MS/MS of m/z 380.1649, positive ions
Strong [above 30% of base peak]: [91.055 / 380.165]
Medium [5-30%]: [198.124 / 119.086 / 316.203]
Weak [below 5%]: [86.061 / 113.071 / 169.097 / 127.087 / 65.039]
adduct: [M+H]+
formula: C18H25N3O4S
fragments: 198.124 C9H16N3O2+; 119.086 C9H11+; 91.055 C7H7+
smiles: CC(C)c1nnc(C2CN(S(=O)(=O)CC(C)c3ccccc3)CCO2)o1
name: 4-(2-phenylpropanesulfonyl)-2-[5-(propan-2-yl)-1,3,4-oxadiazol-2-yl]morpholine
instrument: Bruker timsTOF Pro 2
collision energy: stepped 20/40/60 eV
ccs: 186.2
